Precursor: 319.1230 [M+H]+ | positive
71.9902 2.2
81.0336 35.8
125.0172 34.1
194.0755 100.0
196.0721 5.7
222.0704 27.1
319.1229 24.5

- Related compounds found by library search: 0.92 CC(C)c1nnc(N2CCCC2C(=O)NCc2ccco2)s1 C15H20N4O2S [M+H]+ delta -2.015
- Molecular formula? C15H18N4O2S
- Which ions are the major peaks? 222.0704 C10H12N3OS+, 194.0755 C9H12N3S+, 125.0172 C5H5N2S+, 81.0336 C5H5O+
- Which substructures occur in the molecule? amide, pyrrolidine, furan
- Structure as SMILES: O=C(NCc1ccco1)C1CCCN1c1nnc(C2CC2)s1
- Name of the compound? 1-(5-cyclopropyl-1,3,4-thiadiazol-2-yl)-N-[(furan-2-yl)methyl]pyrrolidine-2-carboxamide
- Instrument: Bruker timsTOF Pro 2
- Which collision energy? stepped 20/40/60 eV
- Collision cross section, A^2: 174.8
